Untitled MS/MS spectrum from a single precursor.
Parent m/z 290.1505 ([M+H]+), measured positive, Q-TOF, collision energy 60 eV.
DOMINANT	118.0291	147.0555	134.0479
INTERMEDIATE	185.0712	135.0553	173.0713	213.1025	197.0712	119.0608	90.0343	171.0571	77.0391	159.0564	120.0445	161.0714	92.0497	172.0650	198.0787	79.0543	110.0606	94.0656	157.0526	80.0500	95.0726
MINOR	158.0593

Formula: C15H19N3O3
Smiles: CNC(=O)CC1(O)CCCN(c2nccc3occc23)C1
Name: 2-(1-{furo[3,2-c]pyridin-4-yl}-3-hydroxypiperidin-3-yl)-N-methylacetamide
